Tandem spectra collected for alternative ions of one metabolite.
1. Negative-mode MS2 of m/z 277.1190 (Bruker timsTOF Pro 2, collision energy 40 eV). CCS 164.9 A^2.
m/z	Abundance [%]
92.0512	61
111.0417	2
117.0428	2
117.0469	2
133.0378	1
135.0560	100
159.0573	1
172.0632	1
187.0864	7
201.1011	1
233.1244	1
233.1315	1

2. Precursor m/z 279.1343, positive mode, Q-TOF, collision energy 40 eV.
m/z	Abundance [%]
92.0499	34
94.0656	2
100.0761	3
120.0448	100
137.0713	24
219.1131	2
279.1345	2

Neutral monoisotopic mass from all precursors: 278.1263 from 277.1190 as [M-H]-, 278.1270 from 279.1343 as [M+H]+.
State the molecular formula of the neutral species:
C14H18N2O4
Q: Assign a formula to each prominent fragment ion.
from the [M-H]- precursor, 187.0864 C11H11N2O-; 135.0560 C7H7N2O-; 92.0512 C6H6N-
Resolved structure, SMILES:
Cc1ccncc1C(=O)NC1(CC(=O)O)CCOCC1
